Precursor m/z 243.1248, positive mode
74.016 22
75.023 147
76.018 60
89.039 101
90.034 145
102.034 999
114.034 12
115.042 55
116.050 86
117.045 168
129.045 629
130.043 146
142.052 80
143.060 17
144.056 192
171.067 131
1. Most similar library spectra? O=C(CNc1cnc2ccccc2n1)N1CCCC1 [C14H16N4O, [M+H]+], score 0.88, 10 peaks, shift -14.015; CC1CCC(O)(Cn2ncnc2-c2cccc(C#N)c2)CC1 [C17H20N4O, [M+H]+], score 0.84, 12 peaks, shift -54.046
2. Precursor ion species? [M+H]+
3. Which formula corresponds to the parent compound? C13H14N4O
4. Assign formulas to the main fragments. 144.056 C8H6N3+, 129.045 C8H5N2+, 102.034 C7H4N+
5. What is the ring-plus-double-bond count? 9
6. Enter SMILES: CC(C)(O)Cn1ncnc1-c1cccc(C#N)c1
7. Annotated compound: 3-[1-(2-hydroxy-2-methylpropyl)-1H-1,2,4-triazol-5-yl]benzonitrile
8. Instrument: Bruker timsTOF Pro 2
9. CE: 60 eV
10. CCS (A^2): 161.9
